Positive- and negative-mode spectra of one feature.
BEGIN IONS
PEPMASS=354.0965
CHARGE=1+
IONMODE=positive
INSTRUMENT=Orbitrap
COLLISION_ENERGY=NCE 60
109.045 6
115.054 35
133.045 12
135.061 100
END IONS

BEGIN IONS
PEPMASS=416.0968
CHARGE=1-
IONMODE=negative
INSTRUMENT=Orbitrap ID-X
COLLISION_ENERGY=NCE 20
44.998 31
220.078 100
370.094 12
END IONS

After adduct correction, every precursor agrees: 371.0998 from 354.0965 as [M+H-H2O]+; 371.0986 from 416.0968 as [M+HCOO]-.
1. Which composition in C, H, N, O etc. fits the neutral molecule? C20H18FNO3S
2. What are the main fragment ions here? from the [M+H-H2O]+ precursor, 135.061 C9H8F+; 133.045 C9H6F+; 115.054 C9H7+; 109.045 C7H6F+
3. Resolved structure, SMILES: c1(F)ccc(C2(C(=O)NCC(O)c3ccc(-c4ccco4)s3)CC2)cc1
